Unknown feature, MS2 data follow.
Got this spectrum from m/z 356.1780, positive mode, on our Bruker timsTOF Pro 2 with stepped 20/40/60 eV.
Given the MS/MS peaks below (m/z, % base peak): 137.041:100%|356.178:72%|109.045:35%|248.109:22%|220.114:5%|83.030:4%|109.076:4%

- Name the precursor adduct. [M+H]+
- Give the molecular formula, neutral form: C20H22FN3O2
- What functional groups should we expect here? amide; benzene ring; pyridine; piperidine; aryl fluoride
- Identify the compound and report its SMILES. Cc1ccc(NC(=O)C2CCCN(C(=O)c3ccc(F)cc3C)C2)nc1
